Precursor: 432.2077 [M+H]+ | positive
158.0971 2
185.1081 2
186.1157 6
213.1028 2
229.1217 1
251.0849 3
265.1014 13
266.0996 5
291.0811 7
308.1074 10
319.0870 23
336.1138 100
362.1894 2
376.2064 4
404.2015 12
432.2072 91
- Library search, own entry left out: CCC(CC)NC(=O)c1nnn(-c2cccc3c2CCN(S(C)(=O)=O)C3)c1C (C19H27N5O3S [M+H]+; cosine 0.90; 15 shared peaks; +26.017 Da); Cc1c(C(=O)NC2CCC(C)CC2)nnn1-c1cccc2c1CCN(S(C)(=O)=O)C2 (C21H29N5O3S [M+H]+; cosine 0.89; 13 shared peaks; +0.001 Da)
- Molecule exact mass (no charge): 431.1991
- Possible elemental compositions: C20H34ClN3O3S (-1.2 ppm), C13H31ClFN9O2S (+2.4 ppm), C21H29N5O3S (+3.0 ppm), C16H36Cl2N5O2P (+4.8 ppm), C17H31ClN7O2P (+9.0 ppm); 119 CHNOPSFCl formulas within 10 ppm
- Give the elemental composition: C21H29N5O3S
- Compute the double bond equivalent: 10
- Identify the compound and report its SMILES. Cc1c(C(=O)NC2CCCCCC2)nnn1-c1cccc2c1CCN(S(C)(=O)=O)C2
- MS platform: Bruker timsTOF Pro 2
- CE: 20 eV
- Collision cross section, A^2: 209.2
